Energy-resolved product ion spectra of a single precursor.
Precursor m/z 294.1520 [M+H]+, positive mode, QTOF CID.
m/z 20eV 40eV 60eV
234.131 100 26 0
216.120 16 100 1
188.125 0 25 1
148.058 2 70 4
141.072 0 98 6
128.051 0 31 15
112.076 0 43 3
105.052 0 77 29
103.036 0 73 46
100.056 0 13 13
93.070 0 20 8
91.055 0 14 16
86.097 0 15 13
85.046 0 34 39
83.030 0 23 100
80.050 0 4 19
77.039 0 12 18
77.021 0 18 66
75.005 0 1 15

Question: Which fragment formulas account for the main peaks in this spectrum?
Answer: 234.131 C11H18F2NO2+; 216.120 C11H16F2NO+; 188.125 C10H16F2N+; 148.058 C6H8F2NO+; 128.051 C6H7FNO+; 112.076 C6H10NO+; 105.052 C5H7F2+; 103.036 C5H5F2+
Question: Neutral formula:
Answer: C13H21F2NO4
Question: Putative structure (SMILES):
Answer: CCC(CC)(NC(=O)C(F)(F)C1(O)CCC1)C(=O)OC
